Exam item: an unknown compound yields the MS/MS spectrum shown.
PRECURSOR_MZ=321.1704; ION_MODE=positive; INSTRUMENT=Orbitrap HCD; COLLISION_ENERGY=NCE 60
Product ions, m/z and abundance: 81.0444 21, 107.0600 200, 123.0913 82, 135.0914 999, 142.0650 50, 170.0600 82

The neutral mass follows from [M+H]+ as 321.1704 - 1.0073 = 320.1631 Da.
Candidates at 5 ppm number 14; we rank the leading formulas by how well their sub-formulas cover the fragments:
C9H18F2N10O -0.6 ppm, 100%
C19H20N4O -1.8 ppm, 100%
C11H22ClFN8 -2.7 ppm, 97%
C12H17FN10 +3.0 ppm, 94%
C14H20F4N4 +2.2 ppm, 91%
Tie-break: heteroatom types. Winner C19H20N4O (-1.8 ppm, RDBE 12); runner-up C9H18F2N10O needs more element kinds.
My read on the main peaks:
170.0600 C11H8NO+, loss of C8H13N3
142.0650 C10H8N+, loss of C9H13N3O
135.0914 C8H11N2+, loss of C11H10N2O
123.0913 C7H11N2+, loss of C12H10N2O
107.0600 C6H7N2+, loss of C13H14N2O
Bond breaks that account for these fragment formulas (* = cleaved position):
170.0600 *C(=O)c1ccc(-n2cccc2)cc1
142.0650 *c1ccc(-n2cccc2)cc1
135.0914 *Cc1cnn2c1CCCC2
123.0913 *c1cnn2c1CCCC2
Structure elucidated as O=C(NCc1cnn2c1CCCC2)c1ccc(-n2cccc2)cc1; its formula is C19H20N4O.
